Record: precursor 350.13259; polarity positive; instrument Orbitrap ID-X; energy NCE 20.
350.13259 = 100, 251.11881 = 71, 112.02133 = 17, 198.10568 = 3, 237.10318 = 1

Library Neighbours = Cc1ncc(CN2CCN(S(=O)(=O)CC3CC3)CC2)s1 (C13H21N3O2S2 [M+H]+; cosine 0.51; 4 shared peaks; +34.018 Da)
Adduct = [M+H]+
Candidate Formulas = C12H20F5N3OS (+1.7 ppm), C17H20FN3O2S (-2.0 ppm), C17H17F2N3O3 (+4.3 ppm); 39 CHNOPSFCl formulas within 5 ppm
Formula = C17H20FN3O2S
Fragments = 251.11881 C13H16FN2O2+; 198.10568 C9H16N3S+; 112.02133 C5H6NS+
Groups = amide; tertiary amine; benzene ring; piperazine; thiazole; aryl fluoride
Smiles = Cc1csc(CN2CCN(C(=O)COc3ccccc3F)CC2)n1
